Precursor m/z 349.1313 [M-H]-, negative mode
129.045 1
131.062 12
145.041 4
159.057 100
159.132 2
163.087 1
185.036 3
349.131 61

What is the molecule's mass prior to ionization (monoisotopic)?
350.1379
Formula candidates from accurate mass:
C19H18N4O3 (+2.0 ppm), C10H23N8O2PS (-4.7 ppm), C14H26F4OS2 (+7.0 ppm), C19H23FO3S (+9.7 ppm), C12H25ClF2N2O5 (-9.8 ppm); 74 CHNOPSFCl formulas within 10 ppm
Predicted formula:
C19H18N4O3
Precursor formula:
C19H17N4O3-
Fragment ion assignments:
185.036 C10H5N2O2-; 159.057 C9H7N2O-; 145.041 C8H5N2O-; 131.062 C8H7N2-
rdbe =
13
SMILES:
CC(=O)N(C)c1ccc(NC(=O)Cn2c(=O)cnc3ccccc32)cc1
Identity:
N-methyl-N-{4-[2-(2-oxo-1,2-dihydroquinoxalin-1-yl)acetamido]phenyl}acetamide
Instrument:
Bruker timsTOF Pro 2
CE:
20 eV
Collision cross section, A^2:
189.2
